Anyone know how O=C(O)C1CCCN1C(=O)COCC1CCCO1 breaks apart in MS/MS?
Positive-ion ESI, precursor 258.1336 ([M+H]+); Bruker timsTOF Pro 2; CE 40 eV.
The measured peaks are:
**HIGH (30-100%)** 85.066, 128.071, 70.067, 100.077
**MID (5-30%)** 98.061, 115.076, 67.055
**LOW (0-5%)** 156.067, 71.050, 116.071, 84.082
CCS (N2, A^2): 155.6
